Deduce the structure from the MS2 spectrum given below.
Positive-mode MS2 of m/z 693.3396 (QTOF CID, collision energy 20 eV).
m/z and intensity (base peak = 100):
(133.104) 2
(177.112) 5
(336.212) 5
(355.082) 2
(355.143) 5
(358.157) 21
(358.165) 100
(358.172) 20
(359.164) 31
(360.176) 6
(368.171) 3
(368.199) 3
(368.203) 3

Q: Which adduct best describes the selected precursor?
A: [2M+Na]+
Q: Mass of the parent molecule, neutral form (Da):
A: 335.1746
Q: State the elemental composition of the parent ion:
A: C38H42N10NaO2+
Q: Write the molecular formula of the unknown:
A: C19H21N5O
Q: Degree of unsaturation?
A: 12
Q: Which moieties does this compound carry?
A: amide, benzene ring, piperidine
Q: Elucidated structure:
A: Cc1ccc(C(=O)N2CCC(Nc3ncnn4cccc34)CC2)cc1
Q: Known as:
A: 1-(4-methylbenzoyl)-N-{pyrrolo[2,1-f][1,2,4]triazin-4-yl}piperidin-4-amine
